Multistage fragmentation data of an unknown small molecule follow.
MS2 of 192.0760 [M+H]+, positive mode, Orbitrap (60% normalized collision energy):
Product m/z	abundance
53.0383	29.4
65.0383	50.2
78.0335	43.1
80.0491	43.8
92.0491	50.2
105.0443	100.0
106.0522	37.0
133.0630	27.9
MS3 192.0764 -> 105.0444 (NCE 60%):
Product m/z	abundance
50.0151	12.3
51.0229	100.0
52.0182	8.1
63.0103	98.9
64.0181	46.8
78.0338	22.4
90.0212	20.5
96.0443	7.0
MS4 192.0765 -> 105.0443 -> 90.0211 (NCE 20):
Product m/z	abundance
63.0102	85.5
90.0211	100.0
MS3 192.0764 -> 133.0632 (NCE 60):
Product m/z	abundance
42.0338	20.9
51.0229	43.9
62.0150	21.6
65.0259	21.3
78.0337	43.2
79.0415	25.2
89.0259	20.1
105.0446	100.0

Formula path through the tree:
C9H10N3O2+ -(C2H3O2)-> C7H7N3+
Formula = C9H9N3O2
Smiles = Cc1cc(C(=O)O)c2cnn(C)c2n1
Name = 1,6-dimethyl-1H-pyrazolo[3,4-b]pyridine-4-carboxylic acid
